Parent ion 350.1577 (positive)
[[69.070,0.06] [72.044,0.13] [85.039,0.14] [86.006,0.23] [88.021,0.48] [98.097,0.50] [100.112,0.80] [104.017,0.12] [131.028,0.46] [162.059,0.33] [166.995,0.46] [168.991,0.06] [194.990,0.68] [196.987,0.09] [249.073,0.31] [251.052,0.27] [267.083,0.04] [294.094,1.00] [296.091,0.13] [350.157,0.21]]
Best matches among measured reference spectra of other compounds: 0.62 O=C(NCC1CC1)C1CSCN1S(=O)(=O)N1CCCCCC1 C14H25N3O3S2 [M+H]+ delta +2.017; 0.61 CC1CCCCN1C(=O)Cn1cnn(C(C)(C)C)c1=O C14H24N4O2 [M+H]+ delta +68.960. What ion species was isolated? [M+H]+. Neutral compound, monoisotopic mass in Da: 349.1494. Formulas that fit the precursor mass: C13H27Cl2F2N3O (+1.4 ppm), C14H27N3O3S2 (+3.0 ppm), C19H19N5O2 (-9.9 ppm); 55 CHNOPSFCl formulas within 10 ppm. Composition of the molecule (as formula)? C14H27N3O3S2. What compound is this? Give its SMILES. C1CC(C)CN(S(=O)(=O)N2CSCC2C(=O)NC(C)(C)C)C1. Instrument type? Bruker timsTOF Pro 2. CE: stepped 20/40/60 eV. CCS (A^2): 177.4.
